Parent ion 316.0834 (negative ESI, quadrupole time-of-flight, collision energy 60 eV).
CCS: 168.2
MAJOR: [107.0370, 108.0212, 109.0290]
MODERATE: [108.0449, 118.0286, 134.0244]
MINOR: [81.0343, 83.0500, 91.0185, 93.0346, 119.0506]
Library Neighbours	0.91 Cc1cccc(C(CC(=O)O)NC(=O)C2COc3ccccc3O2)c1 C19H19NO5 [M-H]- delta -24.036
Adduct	[M-H]-
Candidate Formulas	C16H15NO6 (+2.3 ppm), C11H16ClF4N3O (-3.6 ppm), C14H12FN5O3 (-5.5 ppm), C9H15F4N5OS (-8.4 ppm); 53 CHNOPSFCl formulas within 10 ppm
Formula	C16H15NO6
Fragments	134.0244 C7H4NO2-, 118.0286 C7H4NO-, 109.0290 C6H5O2-, 108.0449 C6H6NO-, 108.0212 C6H4O2-, 81.0343 C5H5O-
Groups	carboxylic acid; amide; benzene ring; furan
Smiles	Cc1cc(CNC(=O)C2COc3ccccc3O2)oc1C(=O)O
